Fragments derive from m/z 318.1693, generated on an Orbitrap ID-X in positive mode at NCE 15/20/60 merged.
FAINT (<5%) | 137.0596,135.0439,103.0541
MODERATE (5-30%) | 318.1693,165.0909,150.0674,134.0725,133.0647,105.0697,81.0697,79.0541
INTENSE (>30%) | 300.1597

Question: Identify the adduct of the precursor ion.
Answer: [M+H]+
Question: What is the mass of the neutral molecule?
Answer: 317.1627
Question: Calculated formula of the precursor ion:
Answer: C18H24NO4+
Question: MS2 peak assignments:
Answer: 300.1597 C18H22NO3+; 165.0909 C10H13O2+; 150.0674 C9H10O2+; 134.0725 C9H10O+; 133.0647 C9H9O+; 105.0697 C8H9+; 81.0697 C6H9+; 79.0541 C6H7+
Question: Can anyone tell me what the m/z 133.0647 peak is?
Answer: C9H9O+
Question: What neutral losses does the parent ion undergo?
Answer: H2O (water) to 300.1597
Question: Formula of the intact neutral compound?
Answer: C18H23NO4
Question: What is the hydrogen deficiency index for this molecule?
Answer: 8
Question: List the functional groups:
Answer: lactam, alcohol, methoxy, benzene ring
Question: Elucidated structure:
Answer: COc1ccc(CCN2C(=O)C3=C(CCCC3)C2O)cc1OC
Question: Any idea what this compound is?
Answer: 2-[2-(3,4-dimethoxyphenyl)ethyl]-3-hydroxy-2,3,4,5,6,7-hexahydro-1H-isoindol-1-one
